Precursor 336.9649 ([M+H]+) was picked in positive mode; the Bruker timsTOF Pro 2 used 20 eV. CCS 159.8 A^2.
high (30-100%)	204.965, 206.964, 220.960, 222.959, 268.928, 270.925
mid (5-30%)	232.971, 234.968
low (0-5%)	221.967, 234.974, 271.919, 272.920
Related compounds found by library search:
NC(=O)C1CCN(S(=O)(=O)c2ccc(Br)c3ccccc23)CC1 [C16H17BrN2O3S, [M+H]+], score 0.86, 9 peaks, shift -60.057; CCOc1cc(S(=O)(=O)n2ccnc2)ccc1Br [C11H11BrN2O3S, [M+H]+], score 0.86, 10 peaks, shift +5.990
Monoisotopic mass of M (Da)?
335.9568
State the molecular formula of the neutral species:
C13H9BrN2O2S
Formula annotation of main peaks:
268.928 C10H6BrO2S+; 204.965 C10H6Br+
Q: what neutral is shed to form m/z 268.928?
C3H4N2
Structure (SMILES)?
O=S(=O)(c1ccc(Br)c2ccccc12)n1cccn1
Which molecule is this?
1-[(4-bromonaphthalen-1-yl)sulfonyl]-1H-pyrazole
